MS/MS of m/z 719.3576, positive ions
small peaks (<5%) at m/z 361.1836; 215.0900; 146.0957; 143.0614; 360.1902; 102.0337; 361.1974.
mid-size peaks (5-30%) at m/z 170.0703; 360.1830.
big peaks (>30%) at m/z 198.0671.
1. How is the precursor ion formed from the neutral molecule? [2M+H]+
2. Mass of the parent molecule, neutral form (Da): 359.1746
3. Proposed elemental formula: C21H21N5O
4. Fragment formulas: 360.1830 C21H22N5O+; 198.0671 C11H8N3O+; 170.0703 C10H8N3+
5. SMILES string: NC1CN(C(=O)c2cccc(Nc3cnccn3)c2)CC1c1ccccc1
6. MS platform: Bruker timsTOF Pro 2
7. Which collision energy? 60 eV
8. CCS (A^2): 274.9
